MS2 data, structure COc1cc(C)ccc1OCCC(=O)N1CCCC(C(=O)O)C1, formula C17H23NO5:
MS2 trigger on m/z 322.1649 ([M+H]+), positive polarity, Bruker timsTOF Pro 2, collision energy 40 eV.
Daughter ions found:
184.0975;993 <C9H14NO3+>
156.1023;113 <C8H14NO2+>
151.0758;100 <C9H11O2+>
136.0528;340 <C8H8O2+>
130.0868;331 <C6H12NO2+>
128.0715;999 <C6H10NO2+>
112.0764;321 <C6H10NO+>
84.0812;865 <C5H10N+>
CCS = 176.0
